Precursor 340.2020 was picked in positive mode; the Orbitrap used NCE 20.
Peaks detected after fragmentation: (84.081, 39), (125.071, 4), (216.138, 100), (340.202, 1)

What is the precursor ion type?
[M+H]+
Neutral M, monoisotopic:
339.1947
Top-ranked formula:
C20H25N3O2
Putative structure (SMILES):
Cc1cc(C)nc(OC2CCCN(C(=O)CCc3ccccc3)C2)n1
